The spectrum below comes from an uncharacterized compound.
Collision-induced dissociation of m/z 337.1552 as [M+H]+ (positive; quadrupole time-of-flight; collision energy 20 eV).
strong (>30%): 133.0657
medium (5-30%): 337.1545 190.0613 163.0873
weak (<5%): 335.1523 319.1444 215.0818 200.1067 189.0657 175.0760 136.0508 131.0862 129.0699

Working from [M+H]+: M = 337.1552 - 1.0073 = 336.1479 Da.
Accurate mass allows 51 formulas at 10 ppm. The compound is C20H20N2O3 (+1.6 ppm, 12 rings plus double bonds).
Assigned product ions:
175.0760 C11H11O2+, loss of C9H10N2O
163.0873 C9H11N2O+, loss of C11H10O2
133.0657 C9H9O+, loss of C11H12N2O2
Verdict: 2-(3,4-dihydro-1H-2-benzopyran-1-yl)-N-(2-oxo-1,2,3,4-tetrahydroquinolin-6-yl)acetamide, formula C20H20N2O3, SMILES O=C(CC1OCCc2ccccc21)Nc1ccc2c(c1)CCC(=O)N2.
